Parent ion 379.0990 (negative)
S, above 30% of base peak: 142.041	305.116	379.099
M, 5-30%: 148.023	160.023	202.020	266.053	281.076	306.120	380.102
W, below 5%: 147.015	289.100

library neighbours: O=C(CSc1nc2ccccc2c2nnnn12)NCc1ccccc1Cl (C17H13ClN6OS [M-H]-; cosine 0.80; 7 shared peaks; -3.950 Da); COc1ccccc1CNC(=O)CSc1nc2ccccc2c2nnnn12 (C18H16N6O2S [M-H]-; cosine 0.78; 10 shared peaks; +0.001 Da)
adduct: [M-H]-
neutral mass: 380.1055
formula: C18H16N6O2S
fragments: 202.020 C8H4N5S-, 160.023 C9H6NS-, 148.023 C8H6NS-
smiles: c1(CNC(=O)CSc2nc3ccccc3c3nnnn23)ccc(OC)cc1
instrument: Bruker timsTOF Pro 2
collision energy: 20 eV
ccs: 187.8
